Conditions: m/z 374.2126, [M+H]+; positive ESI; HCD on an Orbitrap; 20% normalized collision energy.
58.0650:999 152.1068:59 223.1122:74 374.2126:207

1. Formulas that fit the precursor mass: C14H32FN3O5S (+1.8 ppm), C10H31N9O2S2 (+3.0 ppm), C25H27NO2 (+3.1 ppm); 23 CHNOPSFCl formulas within 5 ppm
2. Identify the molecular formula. C25H27NO2
3. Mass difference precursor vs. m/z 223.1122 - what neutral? C9H13NO
4. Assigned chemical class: Phenylpropanoids and polyketides > Stilbenes
5. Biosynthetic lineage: Shikimates and Phenylpropanoids / Flavonoids
6. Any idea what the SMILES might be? CCC(=C(c1ccc(O)cc1)c1ccc(OCCNC)cc1)c1ccccc1
7. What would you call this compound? Endoxifen
